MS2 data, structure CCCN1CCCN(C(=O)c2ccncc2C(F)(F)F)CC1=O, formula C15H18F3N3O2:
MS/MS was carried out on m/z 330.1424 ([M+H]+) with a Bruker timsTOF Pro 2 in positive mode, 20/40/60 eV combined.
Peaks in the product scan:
| mz | Rel. Int. |
| ----- | ----- |
| 330.1428 | 999 |
| 174.0166 | 696 |
| 310.1365 | 479 |
| 146.0218 | 420 |
| 98.0968 | 211 |
| 245.0897 | 154 |
| 86.0967 | 114 |
| 148.0371 | 108 |
| 302.1475 | 105 |
| 183.0368 | 83 |
| 100.1124 | 78 |
| 282.1413 | 69 |
| 231.0738 | 64 |
